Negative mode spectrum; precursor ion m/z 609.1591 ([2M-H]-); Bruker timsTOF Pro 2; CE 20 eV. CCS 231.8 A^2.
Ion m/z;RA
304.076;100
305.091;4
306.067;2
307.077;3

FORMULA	C14H15N3O3S
